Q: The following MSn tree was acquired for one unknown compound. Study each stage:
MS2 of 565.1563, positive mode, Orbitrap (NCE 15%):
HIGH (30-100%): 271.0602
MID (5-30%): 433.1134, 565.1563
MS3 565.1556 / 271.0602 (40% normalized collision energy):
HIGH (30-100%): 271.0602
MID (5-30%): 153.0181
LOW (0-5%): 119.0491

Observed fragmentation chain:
C26H29O14+, minus C11H18O9 gives C15H11O5+
What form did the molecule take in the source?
[M+H]+
Top-ranked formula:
C26H28O14
NP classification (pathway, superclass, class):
Shikimates and Phenylpropanoids / Flavonoids
Which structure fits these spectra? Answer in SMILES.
O=c1cc(-c2ccc(O)cc2)oc2cc(OC3OC(CO)C(O)C(O)C3OC3OCC(O)(CO)C3O)cc(O)c12
Structure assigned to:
apiin
Biological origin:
Petroselinum crispum, Linum salsoloides, among others
